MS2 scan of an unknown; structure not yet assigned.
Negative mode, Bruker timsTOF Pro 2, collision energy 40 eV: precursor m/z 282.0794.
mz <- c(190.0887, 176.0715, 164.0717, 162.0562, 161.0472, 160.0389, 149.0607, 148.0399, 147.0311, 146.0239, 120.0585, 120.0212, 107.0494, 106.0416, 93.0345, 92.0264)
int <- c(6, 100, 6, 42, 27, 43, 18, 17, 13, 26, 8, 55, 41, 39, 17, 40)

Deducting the [M-H]- adduct from the precursor gives 282.0794 + 1.0073 = 283.0867 Da.
28 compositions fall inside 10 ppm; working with C13H17NO4S (-4.1 ppm; RDBE 6).
Annotated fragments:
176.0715 C10H10NO2-, loss of C3H6O2S
162.0562 C9H8NO2-, loss of C4H8O2S
160.0389 C9H6NO2-, loss of C4H10O2S
120.0212 C7H4O2-, loss of C6H12NO2S
107.0494 C7H7O-, loss of C6H9NO3S
106.0416 C7H6O-, loss of C6H10NO3S
92.0264 C6H4O-, loss of C7H12NO3S
So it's COc1ccc(C(=O)NC(CCSC)C(=O)O)cc1, which fits C13H17NO4S.
